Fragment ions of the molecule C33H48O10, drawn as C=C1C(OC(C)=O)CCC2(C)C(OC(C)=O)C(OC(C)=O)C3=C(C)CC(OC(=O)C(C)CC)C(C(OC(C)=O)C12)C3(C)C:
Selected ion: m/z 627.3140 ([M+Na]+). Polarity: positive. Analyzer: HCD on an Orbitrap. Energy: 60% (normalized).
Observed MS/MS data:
79.054(27),91.054(68),93.070(39),95.049(34),105.070(80),107.085(32),117.070(28),119.085(54),131.085(32),133.101(100),143.086(53),145.101(30),155.085(31),157.101(34),169.101(28),192.093(37),193.101(35),206.109(36),207.117(47),233.132(38).
